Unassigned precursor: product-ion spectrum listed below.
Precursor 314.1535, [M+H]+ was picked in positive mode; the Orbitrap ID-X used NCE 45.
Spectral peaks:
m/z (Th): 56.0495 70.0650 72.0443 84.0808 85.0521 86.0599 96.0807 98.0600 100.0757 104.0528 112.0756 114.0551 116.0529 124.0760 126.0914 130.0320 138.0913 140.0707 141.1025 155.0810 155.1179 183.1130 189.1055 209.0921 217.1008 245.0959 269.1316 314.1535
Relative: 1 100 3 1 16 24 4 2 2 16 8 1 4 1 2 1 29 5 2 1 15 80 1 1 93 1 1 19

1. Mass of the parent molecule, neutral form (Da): 313.1460
2. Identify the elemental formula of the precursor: C14H24N3O3S+
3. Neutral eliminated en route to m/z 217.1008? C5H7NO
4. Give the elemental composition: C14H23N3O3S
5. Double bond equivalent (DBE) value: 5
6. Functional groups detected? amide, lactam, tertiary amine, thioether, morpholine
7. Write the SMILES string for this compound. O=C1NCCCC1N1CCOC(C(=O)N2CCSCC2)C1
